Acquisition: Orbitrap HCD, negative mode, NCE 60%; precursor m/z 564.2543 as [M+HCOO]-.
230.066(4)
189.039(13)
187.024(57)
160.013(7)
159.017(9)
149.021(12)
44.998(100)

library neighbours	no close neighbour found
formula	C25H32F3N7O2
class	Organoheterocyclic compounds > Piperidines > Phenylpiperidines
smiles	FC(F)(F)c1nnc2n1N=C(N1CCC(c3ccc(OCCN4CCN(C(C)=O)CC4)cc3)CC1)CC2
